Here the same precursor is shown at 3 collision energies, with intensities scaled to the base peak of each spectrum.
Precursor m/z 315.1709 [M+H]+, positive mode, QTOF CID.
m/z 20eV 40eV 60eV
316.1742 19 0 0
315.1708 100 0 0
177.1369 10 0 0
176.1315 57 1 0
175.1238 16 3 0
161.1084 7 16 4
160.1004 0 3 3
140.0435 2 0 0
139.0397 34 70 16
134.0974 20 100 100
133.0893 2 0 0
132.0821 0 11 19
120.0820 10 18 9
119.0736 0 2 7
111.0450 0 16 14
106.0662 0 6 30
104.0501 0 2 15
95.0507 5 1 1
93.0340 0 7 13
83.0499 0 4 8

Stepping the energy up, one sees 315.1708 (C18H23N2O3+) lose its lead to 134.0974 (C9H12N+).
Formula: C18H22N2O3
SMILES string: OC(=O)c1oc(CN2CCN(c3ccccc3)C(C)C2)cc1C
